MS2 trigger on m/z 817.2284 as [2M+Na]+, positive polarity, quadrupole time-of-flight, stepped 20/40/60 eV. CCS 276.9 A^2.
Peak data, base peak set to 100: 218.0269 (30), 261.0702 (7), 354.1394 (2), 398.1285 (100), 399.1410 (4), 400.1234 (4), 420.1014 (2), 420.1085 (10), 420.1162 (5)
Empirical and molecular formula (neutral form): C19H19N5O3S. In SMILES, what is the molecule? COc1ccc(-c2nc(C(=O)N3CCN(c4cnn(C)c4)C(=O)C3)cs2)cc1.
